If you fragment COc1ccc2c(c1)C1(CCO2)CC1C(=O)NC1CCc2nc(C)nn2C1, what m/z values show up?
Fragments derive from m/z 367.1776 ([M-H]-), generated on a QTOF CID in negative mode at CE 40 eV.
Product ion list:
```
352.1547=0.18 (C19H20N4O3-)
174.0687=1.00 (C9H8N3O-)
173.0608=0.13 (C11H9O2-)
159.0450=0.09 (C10H7O2-)
156.0584=0.04
```
CCS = 196.8
